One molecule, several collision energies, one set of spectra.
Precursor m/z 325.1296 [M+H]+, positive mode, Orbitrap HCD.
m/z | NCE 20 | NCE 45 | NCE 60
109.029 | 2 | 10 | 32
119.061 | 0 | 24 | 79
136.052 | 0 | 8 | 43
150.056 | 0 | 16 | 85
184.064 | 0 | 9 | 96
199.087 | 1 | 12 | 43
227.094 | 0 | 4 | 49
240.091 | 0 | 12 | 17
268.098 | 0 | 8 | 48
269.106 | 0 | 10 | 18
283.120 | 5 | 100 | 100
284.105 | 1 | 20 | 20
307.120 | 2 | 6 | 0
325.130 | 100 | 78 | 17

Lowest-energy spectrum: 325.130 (C17H17N4O3+) on top. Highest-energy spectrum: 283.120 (C15H15N4O2+) on top.
Question: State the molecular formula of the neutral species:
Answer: C17H16N4O3
Question: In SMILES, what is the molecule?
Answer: CC(=O)Nc1cc2nn(-c3ccc4c(c3)OCCO4)nc2cc1C
